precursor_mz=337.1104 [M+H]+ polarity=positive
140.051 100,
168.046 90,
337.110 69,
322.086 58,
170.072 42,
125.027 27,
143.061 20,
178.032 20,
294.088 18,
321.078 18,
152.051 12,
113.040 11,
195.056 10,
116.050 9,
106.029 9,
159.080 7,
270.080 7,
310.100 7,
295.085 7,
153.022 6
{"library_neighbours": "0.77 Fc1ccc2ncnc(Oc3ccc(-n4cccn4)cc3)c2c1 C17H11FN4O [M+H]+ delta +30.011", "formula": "C18H13FN4O2", "smiles": "COc1cc2c(Oc3ccc(-n4cccn4)cc3)ncnc2cc1F", "name": "7-fluoro-6-methoxy-4-[4-(1H-pyrazol-1-yl)phenoxy]quinazoline", "instrument": "Bruker timsTOF Pro 2", "collision_energy": "40 eV", "ccs": "184.0"}
